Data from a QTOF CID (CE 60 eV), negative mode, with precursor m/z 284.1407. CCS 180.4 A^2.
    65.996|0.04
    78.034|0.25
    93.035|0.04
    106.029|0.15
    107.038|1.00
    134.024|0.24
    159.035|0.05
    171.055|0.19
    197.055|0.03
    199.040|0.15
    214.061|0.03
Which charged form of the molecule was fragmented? [M-H]-
Formula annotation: C16H19N3O2
Determine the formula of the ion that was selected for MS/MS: C16H18N3O2-
Peak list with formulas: 134.024 C7H4NO2-, 107.038 C6H5NO-, 78.034 C5H4N-
In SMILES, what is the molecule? C1CCC(Oc2ccc(NC(=O)c3cnn(C)c3)cc2)C1
